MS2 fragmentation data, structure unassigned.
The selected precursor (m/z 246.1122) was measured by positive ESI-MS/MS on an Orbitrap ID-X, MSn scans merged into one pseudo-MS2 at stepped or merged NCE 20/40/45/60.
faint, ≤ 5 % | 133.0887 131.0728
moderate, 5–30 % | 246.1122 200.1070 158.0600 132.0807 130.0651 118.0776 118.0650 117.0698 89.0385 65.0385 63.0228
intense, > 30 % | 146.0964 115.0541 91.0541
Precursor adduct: [M+H]+
Anyone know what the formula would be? C14H15NO3
Functional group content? carboxylic acid, lactam, benzene ring
Top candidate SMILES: O=C(O)C1CC(=O)N(c2ccc3c(c2)CCC3)C1
